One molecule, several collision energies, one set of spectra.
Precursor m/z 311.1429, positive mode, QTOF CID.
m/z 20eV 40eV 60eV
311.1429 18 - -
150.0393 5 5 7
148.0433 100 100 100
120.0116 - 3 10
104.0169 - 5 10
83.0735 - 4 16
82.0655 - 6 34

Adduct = [M+H]+
Formula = C15H22N2O3S
Smiles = Cc1cc(C)c(NC(=O)CN2CCS(=O)(=O)CC2)c(C)c1
